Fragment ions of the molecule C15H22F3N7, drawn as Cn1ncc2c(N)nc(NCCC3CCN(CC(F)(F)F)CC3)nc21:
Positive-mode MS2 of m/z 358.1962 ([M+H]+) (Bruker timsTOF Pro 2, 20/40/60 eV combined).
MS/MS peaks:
(92.031 2) (110.022 5) (112.037 8) (126.053 8) (138.053 10) (148.062 6) (165.089 7) (166.085 6) (177.089 9) (194.116 66) (259.168 3) (358.198 100)
Collision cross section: 181.7
